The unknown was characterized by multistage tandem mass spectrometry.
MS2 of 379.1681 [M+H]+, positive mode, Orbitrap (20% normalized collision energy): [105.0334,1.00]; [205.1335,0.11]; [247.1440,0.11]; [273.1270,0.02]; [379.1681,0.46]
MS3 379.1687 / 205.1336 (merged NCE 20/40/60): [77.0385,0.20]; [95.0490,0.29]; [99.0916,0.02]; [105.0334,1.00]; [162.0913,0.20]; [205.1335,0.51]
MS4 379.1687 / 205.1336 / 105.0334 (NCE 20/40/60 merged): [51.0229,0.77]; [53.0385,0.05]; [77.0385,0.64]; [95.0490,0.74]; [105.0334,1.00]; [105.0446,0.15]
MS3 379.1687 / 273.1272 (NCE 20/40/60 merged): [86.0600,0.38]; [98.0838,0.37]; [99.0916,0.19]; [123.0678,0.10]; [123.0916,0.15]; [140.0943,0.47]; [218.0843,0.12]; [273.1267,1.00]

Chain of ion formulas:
C19H27N2O4S+, minus C7H10O3S gives C12H17N2O+, minus C5H12N2 gives C7H5O+
C19H27N2O4S+, minus C7H6O gives C12H21N2O3S+
formula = C19H26N2O4S
smiles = O=C(CS(=O)(=O)C1CCCC1)N1CCCN(C(=O)c2ccccc2)CC1
name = 1-(4-benzoyl-1,4-diazepan-1-yl)-2-(cyclopentanesulfonyl)ethan-1-one
